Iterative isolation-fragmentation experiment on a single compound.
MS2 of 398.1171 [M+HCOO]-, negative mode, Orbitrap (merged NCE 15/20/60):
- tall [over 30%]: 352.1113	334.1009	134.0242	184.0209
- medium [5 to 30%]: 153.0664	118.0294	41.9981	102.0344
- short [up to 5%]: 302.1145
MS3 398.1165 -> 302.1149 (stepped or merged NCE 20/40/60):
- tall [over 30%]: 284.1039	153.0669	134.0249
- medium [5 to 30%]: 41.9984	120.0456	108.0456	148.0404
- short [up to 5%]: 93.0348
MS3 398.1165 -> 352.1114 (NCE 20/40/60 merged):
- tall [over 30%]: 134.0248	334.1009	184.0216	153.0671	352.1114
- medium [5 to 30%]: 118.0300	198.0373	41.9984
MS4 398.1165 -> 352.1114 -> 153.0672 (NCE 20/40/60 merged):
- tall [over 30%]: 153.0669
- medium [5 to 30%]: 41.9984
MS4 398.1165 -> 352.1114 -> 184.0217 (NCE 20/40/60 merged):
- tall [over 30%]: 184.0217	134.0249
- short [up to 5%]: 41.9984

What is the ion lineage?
C17H18F2N3O6- -(C2H2F2O2)-> C15H16N3O4-
C17H18F2N3O6- -(CH2O2)-> C16H16F2N3O4- -(C9H7F2NO2)-> C7H9N2O2-
C17H18F2N3O6- -(CH2O2)-> C16H16F2N3O4- -(C8H12N2O2)-> C8H4F2NO2-
Q: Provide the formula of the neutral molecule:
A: C16H17F2N3O4
Q: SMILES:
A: NC(=O)C1(NC(=O)CN2C(=O)C(F)(F)Oc3ccccc32)CCCC1
